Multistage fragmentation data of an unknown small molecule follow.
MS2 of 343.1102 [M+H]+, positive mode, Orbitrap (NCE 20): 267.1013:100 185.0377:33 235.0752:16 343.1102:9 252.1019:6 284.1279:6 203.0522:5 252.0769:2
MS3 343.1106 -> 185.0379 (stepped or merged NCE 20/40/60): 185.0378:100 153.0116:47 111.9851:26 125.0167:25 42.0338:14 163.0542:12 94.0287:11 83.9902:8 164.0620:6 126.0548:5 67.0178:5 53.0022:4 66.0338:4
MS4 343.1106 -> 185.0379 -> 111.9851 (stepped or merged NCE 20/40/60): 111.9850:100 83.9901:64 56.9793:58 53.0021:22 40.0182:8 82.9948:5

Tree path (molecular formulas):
C18H19N2O3S+ -(C11H10O)-> C7H9N2O2S+ -(C3H7NO)-> C4H2NOS+
{"formula": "C18H18N2O3S", "smiles": "COC(=O)C1=C(C)NC(=S)NC1c1ccc(OC)c2ccccc12"}
